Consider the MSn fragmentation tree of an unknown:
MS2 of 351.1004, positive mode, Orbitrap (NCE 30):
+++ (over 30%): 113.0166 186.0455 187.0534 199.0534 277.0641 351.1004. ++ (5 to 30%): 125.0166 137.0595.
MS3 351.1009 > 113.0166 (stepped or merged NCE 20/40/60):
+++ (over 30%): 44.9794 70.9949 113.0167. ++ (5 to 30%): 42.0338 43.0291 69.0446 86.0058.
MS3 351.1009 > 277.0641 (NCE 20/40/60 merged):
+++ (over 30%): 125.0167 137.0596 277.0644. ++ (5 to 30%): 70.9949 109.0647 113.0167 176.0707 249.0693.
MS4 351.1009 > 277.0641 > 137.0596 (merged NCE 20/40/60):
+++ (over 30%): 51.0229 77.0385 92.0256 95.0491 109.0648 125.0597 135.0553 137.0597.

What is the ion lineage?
C16H19N2O5S+ -(C12H14O5)-> C4H5N2S+
C16H19N2O5S+ -(C3H6O2)-> C13H13N2O3S+ -(C5H4N2OS)-> C8H9O2+
PRECURSOR_TYPE: [M+H]+
Formula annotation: C16H18N2O5S
Structural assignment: CCOC(=O)Cc1csc(NC(=O)COc2ccc(OC)cc2)n1
